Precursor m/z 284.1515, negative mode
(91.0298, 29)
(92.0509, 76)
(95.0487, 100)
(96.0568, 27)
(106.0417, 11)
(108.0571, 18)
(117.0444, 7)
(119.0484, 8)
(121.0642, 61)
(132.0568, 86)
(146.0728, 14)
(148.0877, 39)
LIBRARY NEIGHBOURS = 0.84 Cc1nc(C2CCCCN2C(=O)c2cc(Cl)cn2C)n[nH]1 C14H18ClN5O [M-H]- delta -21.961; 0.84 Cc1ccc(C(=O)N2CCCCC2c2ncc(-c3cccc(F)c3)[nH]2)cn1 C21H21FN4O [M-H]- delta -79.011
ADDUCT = [M-H]-
NEUTRAL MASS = 285.1590
CANDIDATE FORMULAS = C15H19N5O (-0.6 ppm), C13H24N3O2P (-6.4 ppm), C8H24N5O4P (+7.7 ppm); 14 CHNOPSFCl formulas within 10 ppm
FORMULA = C15H19N5O
FRAGMENTS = 148.0877 C8H10N3-; 132.0568 C7H6N3-; 95.0487 C6H7O-; 92.0509 C6H6N-; 91.0298 C5H3N2-
SMILES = Cc1ccc(C(=O)N2CCCCC2c2n[nH]c(C)n2)cn1
INSTRUMENT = Bruker timsTOF Pro 2
COLLISION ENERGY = 60 eV
CCS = 172.7
